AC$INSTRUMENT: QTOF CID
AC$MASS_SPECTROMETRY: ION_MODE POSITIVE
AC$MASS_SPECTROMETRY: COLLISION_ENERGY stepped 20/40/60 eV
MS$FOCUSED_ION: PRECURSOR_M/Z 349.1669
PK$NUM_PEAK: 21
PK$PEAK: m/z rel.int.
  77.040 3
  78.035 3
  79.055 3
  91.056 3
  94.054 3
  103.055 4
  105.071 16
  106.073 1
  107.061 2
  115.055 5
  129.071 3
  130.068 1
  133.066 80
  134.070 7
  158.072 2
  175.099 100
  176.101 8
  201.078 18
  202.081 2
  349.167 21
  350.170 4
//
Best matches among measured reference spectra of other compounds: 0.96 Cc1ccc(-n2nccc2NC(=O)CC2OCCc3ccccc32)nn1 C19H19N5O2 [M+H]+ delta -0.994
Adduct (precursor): [M+H]+
What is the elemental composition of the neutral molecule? C20H20N4O2
Major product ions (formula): 201.078 C10H9N4O+; 175.099 C9H11N4+; 133.066 C9H9O+
Neutral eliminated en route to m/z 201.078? C10H12O
List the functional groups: amide, benzene ring, pyridine, pyrazole
Which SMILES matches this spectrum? Cc1cc(NC(=O)CC2OCCc3ccccc32)n(-c2ccccn2)n1
